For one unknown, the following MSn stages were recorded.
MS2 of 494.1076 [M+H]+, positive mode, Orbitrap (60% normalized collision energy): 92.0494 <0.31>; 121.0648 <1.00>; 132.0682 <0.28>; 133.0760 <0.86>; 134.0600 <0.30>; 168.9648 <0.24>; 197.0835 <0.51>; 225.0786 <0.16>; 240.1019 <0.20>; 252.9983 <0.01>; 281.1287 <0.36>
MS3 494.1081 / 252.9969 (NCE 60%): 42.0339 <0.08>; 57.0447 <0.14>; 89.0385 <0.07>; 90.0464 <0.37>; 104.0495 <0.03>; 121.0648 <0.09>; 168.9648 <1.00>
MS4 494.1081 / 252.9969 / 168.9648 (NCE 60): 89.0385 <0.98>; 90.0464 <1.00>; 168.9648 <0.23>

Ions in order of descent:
C25H25BrN3O3+, minus C15H15NO2 gives C10H10BrN2O+, minus C3H4N2O gives C7H6Br+
Which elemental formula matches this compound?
C25H24BrN3O3
Proposed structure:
COc1ccc(CC(=O)Nc2ccc(C(C)=NNC(=O)Cc3ccc(Br)cc3)cc2)cc1
Give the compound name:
N-(4-{N-[(4-bromophenyl)acetyl]ethanehydrazonoyl}phenyl)-2-(4-methoxyphenyl)acetamide
